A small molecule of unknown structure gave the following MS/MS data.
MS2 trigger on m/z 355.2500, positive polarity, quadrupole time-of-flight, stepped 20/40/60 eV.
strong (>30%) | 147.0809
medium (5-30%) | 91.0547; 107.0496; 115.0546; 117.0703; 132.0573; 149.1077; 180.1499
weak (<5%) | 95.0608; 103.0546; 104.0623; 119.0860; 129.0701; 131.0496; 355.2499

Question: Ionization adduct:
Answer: [M+H]+
Question: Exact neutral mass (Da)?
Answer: 354.2420
Question: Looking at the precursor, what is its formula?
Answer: C21H31N4O+
Question: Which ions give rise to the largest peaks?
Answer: 180.1499 C10H18N3+; 147.0809 C10H11O+; 91.0547 C7H7+
Question: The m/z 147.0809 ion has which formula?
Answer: C10H11O+
Question: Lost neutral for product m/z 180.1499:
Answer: C11H13NO
Question: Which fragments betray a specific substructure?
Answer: 91.0547 = benzyl/tropylium
Question: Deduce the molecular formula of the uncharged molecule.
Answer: C21H30N4O
Question: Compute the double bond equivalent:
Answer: 9
Question: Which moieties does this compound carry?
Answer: methoxy; secondary amine; tertiary amine; benzene ring; piperidine; pyrazole
Question: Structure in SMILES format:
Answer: c1ccc(OC)c(C=CCNCC2CCCN(C)C2c2ccnn2C)c1
